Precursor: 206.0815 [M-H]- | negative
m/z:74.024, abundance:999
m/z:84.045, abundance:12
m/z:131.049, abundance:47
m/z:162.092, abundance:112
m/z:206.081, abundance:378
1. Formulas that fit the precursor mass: C6H14ClN5O (+0.4 ppm), C5H14N5O2P (+1.3 ppm), C9H15F2NS (-2.7 ppm), C11H13NO3 (-3.7 ppm)
2. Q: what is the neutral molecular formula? C11H13NO3
3. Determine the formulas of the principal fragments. 162.092 C10H12NO-, 131.049 C9H7O-, 74.024 C2H4NO2-
4. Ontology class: Organic acids and derivatives > Carboxylic acids and derivatives
5. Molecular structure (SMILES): O=C(O)CNC(=O)CCc1ccccc1
6. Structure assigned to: Phenylpropionylglycine
7. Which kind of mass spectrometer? Orbitrap ID-X
8. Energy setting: NCE 20/30/60 merged
